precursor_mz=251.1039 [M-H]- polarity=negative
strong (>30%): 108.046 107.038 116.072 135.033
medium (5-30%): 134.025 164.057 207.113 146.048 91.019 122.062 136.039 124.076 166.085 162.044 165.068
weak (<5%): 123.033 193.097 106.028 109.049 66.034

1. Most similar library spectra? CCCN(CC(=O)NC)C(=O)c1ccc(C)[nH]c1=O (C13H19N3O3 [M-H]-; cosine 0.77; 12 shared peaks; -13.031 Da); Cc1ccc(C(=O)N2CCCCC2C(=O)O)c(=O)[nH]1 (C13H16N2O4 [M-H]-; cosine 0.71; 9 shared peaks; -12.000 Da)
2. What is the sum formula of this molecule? C12H16N2O4
3. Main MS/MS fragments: 135.033 C7H5NO2-, 134.025 C7H4NO2-, 116.072 C5H10NO2-, 108.046 C6H6NO-, 107.038 C6H5NO-
4. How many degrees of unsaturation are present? 6
5. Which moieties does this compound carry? carboxylic acid; amide; pyridine
6. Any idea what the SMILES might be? CCCN(CC(=O)O)C(=O)c1ccc(C)[nH]c1=O
7. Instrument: Bruker timsTOF Pro 2
8. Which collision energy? 40 eV
9. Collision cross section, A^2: 156.2
